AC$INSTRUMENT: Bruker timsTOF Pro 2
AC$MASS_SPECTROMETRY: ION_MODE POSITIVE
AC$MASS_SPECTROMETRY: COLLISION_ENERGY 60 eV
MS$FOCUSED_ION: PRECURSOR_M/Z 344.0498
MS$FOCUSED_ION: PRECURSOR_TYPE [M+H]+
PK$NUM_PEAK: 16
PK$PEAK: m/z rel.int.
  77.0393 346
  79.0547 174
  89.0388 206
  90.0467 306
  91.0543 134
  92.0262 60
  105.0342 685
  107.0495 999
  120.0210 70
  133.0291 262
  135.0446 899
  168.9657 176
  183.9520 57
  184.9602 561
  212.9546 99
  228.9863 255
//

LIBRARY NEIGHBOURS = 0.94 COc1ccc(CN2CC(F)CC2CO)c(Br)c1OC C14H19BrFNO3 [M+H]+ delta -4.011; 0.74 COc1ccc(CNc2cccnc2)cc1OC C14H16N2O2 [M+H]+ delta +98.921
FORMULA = C14H18BrNO4
SMILES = COc1ccc(CN2CCCC2C(=O)O)c(Br)c1OC
